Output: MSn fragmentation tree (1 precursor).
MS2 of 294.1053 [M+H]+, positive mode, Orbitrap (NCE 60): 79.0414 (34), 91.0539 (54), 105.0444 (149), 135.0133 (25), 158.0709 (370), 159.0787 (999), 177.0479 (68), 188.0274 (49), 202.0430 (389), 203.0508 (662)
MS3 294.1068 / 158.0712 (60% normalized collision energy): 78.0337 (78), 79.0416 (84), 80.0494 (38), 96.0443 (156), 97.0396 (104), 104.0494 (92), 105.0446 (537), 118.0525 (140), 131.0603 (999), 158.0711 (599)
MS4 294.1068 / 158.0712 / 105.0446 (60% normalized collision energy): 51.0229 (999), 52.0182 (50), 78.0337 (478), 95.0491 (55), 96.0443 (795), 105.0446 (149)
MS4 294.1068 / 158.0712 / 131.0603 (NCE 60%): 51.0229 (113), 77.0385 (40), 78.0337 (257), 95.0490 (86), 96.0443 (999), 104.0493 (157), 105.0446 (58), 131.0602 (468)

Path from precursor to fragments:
C17H16N3S+, minus C8H8S gives C9H8N3+, minus C3H3N gives C6H5N2+
C17H16N3S+, minus C8H8S gives C9H8N3+, minus CHN gives C8H7N2+
{"formula": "C17H15N3S", "smiles": "n1c(C)cc(SCc2ccccc2)nc1-c1cccnc1"}
